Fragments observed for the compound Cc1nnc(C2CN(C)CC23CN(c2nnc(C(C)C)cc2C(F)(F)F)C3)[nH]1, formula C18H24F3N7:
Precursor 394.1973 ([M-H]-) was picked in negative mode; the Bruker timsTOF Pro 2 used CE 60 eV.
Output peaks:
108.0571=100.0 "C5H6N3-"
135.0357=31.1
146.0723=15.7 "C8H8N3-"
149.0515=52.6 "C8H6FN2-"
173.0334=15.5 "C7H4F3N2-"
187.0545=15.8
202.0782=36.3 "C11H9FN3-"
297.1276=27.5 "C15H14FN6-"
